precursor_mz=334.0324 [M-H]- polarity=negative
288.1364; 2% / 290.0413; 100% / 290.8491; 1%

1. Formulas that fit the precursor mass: C13H15ClFNO4S (+0.7 ppm), C9H20Cl2N3O2PS (+1.8 ppm), C11H6FN7O5 (-5.3 ppm), C17H7ClFN5 (+6.8 ppm); 96 CHNOPSFCl formulas within 10 ppm
2. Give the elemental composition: C13H15ClFNO4S
3. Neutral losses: CO2 (carbon dioxide) to 290.0413
4. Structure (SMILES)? O=C(O)CC1CCCCN1S(=O)(=O)c1cc(F)cc(Cl)c1
5. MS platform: Bruker timsTOF Pro 2
6. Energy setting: 20 eV
7. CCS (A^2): 177.0
